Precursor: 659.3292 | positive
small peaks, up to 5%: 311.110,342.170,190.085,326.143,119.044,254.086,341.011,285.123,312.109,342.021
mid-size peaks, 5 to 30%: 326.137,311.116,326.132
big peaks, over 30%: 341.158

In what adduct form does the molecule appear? [2M+Na]+. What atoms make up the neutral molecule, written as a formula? C16H22N4O3. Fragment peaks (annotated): 341.158 C16H22N4NaO3+. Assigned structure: O(C)c1ccc(OC)cc1CCC(=O)N(C)Cc1nc(C)n[nH]1. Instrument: Bruker timsTOF Pro 2. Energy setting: 60 eV. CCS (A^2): 239.8.
